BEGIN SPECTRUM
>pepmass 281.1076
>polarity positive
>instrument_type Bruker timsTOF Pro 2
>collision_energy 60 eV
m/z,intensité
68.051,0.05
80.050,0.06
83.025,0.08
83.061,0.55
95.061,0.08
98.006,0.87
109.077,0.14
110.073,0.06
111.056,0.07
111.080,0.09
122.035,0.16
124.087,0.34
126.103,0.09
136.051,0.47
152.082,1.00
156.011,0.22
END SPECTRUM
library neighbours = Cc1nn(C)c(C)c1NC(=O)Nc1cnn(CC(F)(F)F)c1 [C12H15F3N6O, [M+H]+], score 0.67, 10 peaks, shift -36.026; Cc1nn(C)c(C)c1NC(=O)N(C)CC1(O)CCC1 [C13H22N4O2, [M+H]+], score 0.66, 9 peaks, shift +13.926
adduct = [M+H]+
neutral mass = 280.0994
candidate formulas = C11H21ClN2O2S (-3.2 ppm), C12H16N4O2S (+3.3 ppm), C10H18FN2O4P (+5.4 ppm); 31 CHNOPSFCl formulas within 10 ppm
formula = C12H16N4O2S
fragments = 152.082 C7H10N3O+; 136.051 C6H6N3O+; 98.006 C4H4NS+
groups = amide, methoxy, pyrazole, thiazole
smiles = COCc1nc(C(=O)Nc2c(C)c(C)nn2C)cs1
name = 2-(methoxymethyl)-N-(1,3,4-trimethyl-1H-pyrazol-5-yl)-1,3-thiazole-4-carboxamide
